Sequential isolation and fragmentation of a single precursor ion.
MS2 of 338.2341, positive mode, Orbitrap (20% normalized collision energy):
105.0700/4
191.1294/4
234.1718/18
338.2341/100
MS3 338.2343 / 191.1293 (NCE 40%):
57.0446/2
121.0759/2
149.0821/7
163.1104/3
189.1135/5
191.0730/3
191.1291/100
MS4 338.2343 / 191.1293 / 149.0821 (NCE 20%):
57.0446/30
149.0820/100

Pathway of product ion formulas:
C20H28N5+, minus C10H13N gives C10H15N4+, minus C3H6 gives C7H9N4+
1. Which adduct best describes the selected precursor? [M+H]+
2. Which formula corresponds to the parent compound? C20H27N5
3. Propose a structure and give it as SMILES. CC(c1ccccc1)N1CCN(c2cc(N3CCCC3)ncn2)CC1
